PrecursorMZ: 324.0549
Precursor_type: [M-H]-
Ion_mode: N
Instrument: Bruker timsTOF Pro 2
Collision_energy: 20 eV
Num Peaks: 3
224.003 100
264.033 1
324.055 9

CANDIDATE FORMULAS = C14H15NO6S (+0.5 ppm), C8H14ClFN7O2P (+0.8 ppm), C10H11N7O4S (+8.8 ppm); 80 CHNOPSFCl formulas within 10 ppm
FORMULA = C14H15NO6S
FRAGMENTS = 224.003 C9H6NO4S-
SMILES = CC(C)(CC(=O)O)NS(=O)(=O)c1ccc2oc(=O)ccc2c1
